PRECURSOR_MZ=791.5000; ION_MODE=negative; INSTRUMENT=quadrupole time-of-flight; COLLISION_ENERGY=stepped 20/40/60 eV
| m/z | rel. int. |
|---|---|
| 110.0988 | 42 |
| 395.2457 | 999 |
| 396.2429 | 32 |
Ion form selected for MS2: [2M-H]-. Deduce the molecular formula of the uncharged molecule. C23H32N4O2. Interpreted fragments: 395.2457 C23H31N4O2-, 110.0988 C7H12N-. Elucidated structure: CC(C)(C)c1ccc(Cn2nccc2NC(=O)N2CCOCC3(CCC3)C2)cc1. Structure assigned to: N-{1-[(4-tert-butylphenyl)methyl]-1H-pyrazol-5-yl}-6-oxa-9-azaspiro[3.6]decane-9-carboxamide.
